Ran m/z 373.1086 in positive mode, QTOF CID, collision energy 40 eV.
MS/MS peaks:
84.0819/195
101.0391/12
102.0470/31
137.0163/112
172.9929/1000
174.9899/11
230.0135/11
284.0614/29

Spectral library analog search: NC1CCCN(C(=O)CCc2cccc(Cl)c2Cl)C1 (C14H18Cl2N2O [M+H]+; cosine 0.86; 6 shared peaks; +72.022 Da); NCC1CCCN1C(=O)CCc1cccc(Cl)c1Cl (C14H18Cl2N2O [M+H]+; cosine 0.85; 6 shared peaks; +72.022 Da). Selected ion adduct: [M+H]+. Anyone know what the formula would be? C17H22Cl2N2O3. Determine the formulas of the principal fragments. 172.9929 C8H7Cl2+, 137.0163 C8H6Cl+, 102.0470 C8H6+, 84.0819 C5H10N+. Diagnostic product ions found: 84.0819 = tetrahydropyridinium (piperidine type). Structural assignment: Clc1cccc(Cl)c1C(C)C(=O)N1CCC(N(C)CC(=O)O)CC1.
